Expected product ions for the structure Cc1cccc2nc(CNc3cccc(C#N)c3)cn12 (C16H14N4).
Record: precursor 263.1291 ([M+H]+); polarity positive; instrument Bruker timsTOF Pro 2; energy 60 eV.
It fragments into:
MAJOR [over 30%]: m/z 92.050 [C6H6N+]; 117.046 [C7H5N2+]; 119.061 [C7H7N2+]; 145.077 [C9H9N2+]
MODERATE [5 to 30%]: m/z 90.035 [C6H4N+]; 117.058; 143.061 [C9H7N2+]
MINOR [up to 5%]: m/z 78.034; 91.055 [C7H7+]; 103.030; 104.050 [C7H6N+]; 105.045; 118.065; 144.069 [C9H8N2+]
